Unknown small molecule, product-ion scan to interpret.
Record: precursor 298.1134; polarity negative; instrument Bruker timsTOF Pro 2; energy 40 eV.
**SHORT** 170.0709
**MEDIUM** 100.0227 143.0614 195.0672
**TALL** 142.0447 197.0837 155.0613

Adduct [M-H]- -> M = 298.1134 + 1.0073 = 299.1207 Da
Neutral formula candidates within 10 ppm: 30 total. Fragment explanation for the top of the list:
C15H17N5S +0.7 ppm, 99%
C12H18FN5OS -3.1 ppm, 71%
C9H22ClN5O2S +8.0 ppm, 67%
C8H22N5O3PS +8.6 ppm, 96%
C11H19F2NO6 +8.8 ppm, 71%
Fragment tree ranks C15H17N5S first (+0.7 ppm, RDBE 10).
Annotated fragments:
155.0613 C10H7N2-, loss of C5H9N3S
143.0614 C9H7N2-, loss of C6H9N3S
142.0447 C5H8N3S-, loss of C10H8N2
Spectrum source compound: CC(C)c1nsc(NCc2ccccc2-c2ncc[nH]2)n1, C15H17N5S.
